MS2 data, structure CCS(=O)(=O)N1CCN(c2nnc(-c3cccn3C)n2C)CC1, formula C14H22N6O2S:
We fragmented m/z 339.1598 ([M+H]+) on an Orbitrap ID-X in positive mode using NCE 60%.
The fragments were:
- +++ (30-100%): 190.1086 [C9H12N5+]
- ++ (5-30%): 69.0443	106.0521	176.0929 [C8H10N5+]	177.1008 [C8H11N5+]	218.1402 [C11H16N5+]
- + (0-5%): 178.1085 [C8H12N5+]	204.1243 [C10H14N5+]
